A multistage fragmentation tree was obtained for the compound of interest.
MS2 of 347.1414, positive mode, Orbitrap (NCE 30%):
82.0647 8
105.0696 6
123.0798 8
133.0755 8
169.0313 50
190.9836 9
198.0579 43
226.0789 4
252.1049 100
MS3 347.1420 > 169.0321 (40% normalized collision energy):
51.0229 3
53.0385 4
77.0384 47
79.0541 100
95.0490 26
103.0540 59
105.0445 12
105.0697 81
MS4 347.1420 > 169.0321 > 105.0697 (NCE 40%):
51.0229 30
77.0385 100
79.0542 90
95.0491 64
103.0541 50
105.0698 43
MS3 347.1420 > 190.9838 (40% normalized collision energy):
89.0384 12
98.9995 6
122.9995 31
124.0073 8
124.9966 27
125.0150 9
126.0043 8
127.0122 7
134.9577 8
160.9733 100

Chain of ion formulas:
C18H23N2O3S+ -(C10H14N2O)-> C8H9O2S+ -(O2S)-> C8H9+
Question: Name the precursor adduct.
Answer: [M+H]+
Question: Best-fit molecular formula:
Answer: C18H22N2O3S
Question: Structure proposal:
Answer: Cc1ccc(S(=O)(=O)N2CCCC(Oc3ccncc3)C2)c(C)c1
